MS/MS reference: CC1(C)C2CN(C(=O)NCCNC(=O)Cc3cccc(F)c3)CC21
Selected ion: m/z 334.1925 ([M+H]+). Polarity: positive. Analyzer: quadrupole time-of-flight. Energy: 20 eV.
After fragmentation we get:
83.086/0.03 87.056/0.50 95.086/0.05 112.113/0.75 138.092/0.11 179.099/0.43 180.083/0.08 181.134/0.11 197.109/0.13 198.161/0.05 223.089/1.00 334.193/0.89
Collision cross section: 187.3
